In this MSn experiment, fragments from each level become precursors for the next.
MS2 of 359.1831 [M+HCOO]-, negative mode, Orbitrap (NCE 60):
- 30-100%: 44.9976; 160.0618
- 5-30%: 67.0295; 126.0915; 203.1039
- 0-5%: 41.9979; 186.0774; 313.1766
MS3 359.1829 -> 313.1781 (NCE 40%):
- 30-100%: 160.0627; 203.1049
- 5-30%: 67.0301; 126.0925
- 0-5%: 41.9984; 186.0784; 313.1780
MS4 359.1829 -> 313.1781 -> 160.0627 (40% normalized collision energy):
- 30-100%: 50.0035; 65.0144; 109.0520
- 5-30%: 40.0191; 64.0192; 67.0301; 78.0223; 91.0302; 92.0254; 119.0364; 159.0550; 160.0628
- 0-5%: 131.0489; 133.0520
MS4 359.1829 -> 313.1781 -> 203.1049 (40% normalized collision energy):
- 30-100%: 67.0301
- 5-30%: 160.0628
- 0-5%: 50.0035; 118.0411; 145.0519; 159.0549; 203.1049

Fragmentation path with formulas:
C17H23N6O3- -(CH2O2)-> C16H21N6O- -(C9H15NO)-> C7H6N5-
C17H23N6O3- -(CH2O2)-> C16H21N6O- -(C7H10O)-> C9H11N6-
- Molecular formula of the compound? C16H22N6O
- Structure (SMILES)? O=C(NCCNc1ccc(-n2cccn2)nn1)C1CCCCC1
